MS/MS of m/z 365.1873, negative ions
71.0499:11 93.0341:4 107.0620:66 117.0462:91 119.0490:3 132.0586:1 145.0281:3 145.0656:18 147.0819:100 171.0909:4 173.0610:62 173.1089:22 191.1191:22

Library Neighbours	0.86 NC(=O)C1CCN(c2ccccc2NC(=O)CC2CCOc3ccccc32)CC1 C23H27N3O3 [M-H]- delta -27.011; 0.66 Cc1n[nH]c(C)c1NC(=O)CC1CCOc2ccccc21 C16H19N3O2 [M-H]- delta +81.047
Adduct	[M-H]-
Formula	C22H26N2O3
Precursor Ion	C22H25N2O3-
Fragments	191.1191 C11H15N2O-; 173.1089 C11H13N2-; 173.0610 C11H9O2-; 147.0819 C10H11O-; 145.0656 C10H9O-; 117.0462 C7H5N2-; 107.0620 C6H7N2-; 71.0499 C4H7O-
Smiles	O=C(CC1CCOc2ccccc21)Nc1ccccc1N1CCC(O)CC1
Instrument	Bruker timsTOF Pro 2
Collision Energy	40 eV
Ccs	191.9
